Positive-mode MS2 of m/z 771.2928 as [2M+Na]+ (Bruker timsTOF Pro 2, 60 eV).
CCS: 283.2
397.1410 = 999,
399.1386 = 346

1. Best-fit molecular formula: C19H23ClN4O2
